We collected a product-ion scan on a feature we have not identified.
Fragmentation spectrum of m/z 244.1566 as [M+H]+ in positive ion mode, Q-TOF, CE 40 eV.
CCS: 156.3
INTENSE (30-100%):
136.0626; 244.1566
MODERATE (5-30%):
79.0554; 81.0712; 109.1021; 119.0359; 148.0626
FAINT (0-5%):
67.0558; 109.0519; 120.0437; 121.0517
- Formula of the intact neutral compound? C13H17N5
- Write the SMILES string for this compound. c1nc(N2CCCC3CCCC32)c2cn[nH]c2n1
